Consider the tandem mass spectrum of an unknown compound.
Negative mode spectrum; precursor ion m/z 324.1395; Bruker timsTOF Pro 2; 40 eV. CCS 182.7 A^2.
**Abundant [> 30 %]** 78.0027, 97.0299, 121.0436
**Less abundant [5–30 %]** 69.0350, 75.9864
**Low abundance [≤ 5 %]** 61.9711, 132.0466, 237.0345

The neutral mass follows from [M-H]- as 324.1395 + 1.0073 = 325.1468 Da.
36 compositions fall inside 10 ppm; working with C15H23N3O3S (+2.3 ppm; RDBE 6).
The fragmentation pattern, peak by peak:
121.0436 C3H9N2OS-, loss of C12H13NO2
97.0299 C5H5O2-, loss of C10H17N3OS
78.0027 CH4NOS-, loss of C14H18N2O2
75.9864 CH2NOS-, loss of C14H20N2O2
69.0350 C4H5O-, loss of C11H17N3O2S
For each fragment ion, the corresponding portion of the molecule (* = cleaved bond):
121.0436 *N=S(C)(=O)N(C)C
97.0299 *C(=O)C1(O)CCC1
78.0027 *N=S(*)(C)=O
75.9864 *N=S(*)(C)=O
The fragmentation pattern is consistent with CN(C)S(C)(=O)=NCc1ccc(NC(=O)C2(O)CCC2)cc1, formula C15H23N3O3S.
